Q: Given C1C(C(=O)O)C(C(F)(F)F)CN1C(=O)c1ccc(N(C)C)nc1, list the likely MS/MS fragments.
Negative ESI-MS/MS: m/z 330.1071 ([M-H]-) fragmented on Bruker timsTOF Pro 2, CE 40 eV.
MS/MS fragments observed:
DOMINANT [> 30 %] | 226.0984 [C13H12N3O-]; 211.0753; 198.1039 [C12H12N3-]; 184.0644 [C11H8N2O-]; 183.0568 [C11H7N2O-]
INTERMEDIATE [5–30 %] | 225.0910; 197.0720 [C12H9N2O-]; 183.0798; 182.0724 [C11H8N3-]; 176.0826 [C9H10N3O-]; 164.0823 [C8H10N3O-]; 146.0723 [C8H8N3-]
CCS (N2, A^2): 176.7
